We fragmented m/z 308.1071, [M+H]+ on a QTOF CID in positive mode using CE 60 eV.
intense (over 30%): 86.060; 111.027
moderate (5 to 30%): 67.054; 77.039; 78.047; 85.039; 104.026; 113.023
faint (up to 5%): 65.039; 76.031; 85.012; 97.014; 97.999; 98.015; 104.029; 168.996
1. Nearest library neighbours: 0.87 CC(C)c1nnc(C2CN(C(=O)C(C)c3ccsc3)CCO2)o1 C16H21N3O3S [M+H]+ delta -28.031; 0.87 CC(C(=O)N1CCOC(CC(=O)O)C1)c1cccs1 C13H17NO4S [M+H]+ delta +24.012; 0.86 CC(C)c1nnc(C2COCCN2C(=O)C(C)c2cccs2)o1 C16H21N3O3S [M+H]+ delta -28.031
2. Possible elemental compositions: C14H17N3O3S (+2.5 ppm), C10H16F2N5O2P (-3.7 ppm), C8H17ClF3N5O2 (-8.0 ppm); 45 CHNOPSFCl formulas within 10 ppm
3. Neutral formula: C14H17N3O3S
4. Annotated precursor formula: C14H18N3O3S+
5. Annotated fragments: 111.027 C6H7S+, 86.060 C4H8NO+, 85.039 C3H5N2O+
6. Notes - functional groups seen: amide; morpholine; thiophene
7. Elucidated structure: Cc1nnc(C2COCCN2C(=O)C(C)c2cccs2)o1
